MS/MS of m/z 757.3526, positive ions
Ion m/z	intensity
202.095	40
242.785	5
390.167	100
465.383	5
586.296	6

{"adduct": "[2M+Na]+", "formula": "C20H22FN5O", "smiles": "CC(C)c1cc(C(=O)N2CCc3c(ncn3-c3ccc(F)cc3)C2)nn1C", "instrument": "Bruker timsTOF Pro 2", "collision_energy": "stepped 20/40/60 eV", "ccs": "283.5"}
